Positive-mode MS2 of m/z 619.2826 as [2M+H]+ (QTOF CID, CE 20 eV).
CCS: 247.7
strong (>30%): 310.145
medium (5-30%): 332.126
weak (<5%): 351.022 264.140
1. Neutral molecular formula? C19H19NO3
2. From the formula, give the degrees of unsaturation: 11
3. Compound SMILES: O=C(O)Cc1cccc(NC(=O)Cc2cccc(C3CC3)c2)c1
